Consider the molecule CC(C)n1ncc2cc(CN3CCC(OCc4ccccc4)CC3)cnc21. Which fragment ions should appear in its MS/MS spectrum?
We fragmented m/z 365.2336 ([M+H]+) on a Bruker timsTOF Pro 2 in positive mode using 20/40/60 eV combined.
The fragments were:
365.2349 27% (C22H29N4O+); 174.1034 100% (C10H12N3+); 132.0565 98% (C7H6N3+); 105.0451 6%
Collision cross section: 201.0
